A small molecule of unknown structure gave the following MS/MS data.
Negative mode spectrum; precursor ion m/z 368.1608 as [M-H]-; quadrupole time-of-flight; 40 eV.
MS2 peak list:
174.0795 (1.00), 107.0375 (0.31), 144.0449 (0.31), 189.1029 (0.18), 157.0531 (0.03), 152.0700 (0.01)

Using [M-H]-, the arithmetic 368.1608 + 1.0073 gives 369.1681 Da for M.
64 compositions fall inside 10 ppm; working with C20H23N3O4 (-2.1 ppm; RDBE 11).
The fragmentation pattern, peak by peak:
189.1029 C11H13N2O-, loss of C9H9NO3
157.0531 C10H7NO-, loss of C10H15N2O3
144.0449 C9H6NO-, loss of C11H16N2O3
107.0375 C6H5NO-, loss of C14H17N2O3
Substructure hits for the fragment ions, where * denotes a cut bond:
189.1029 *NCCc1c[nH]c2ccc(OC)cc12
157.0531 *CCc1c[nH]c2ccc(O*)cc12
144.0449 *c1c[nH]c2ccc(OC)cc12
107.0375 *Nc1ccc(O*)cc1
What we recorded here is 3-[2-(5-methoxy-1H-indol-3-yl)ethyl]-1-[4-(methoxymethoxy)phenyl]urea, with formula C20H23N3O4 and SMILES COCOc1ccc(NC(=O)NCCc2c[nH]c3ccc(OC)cc23)cc1.
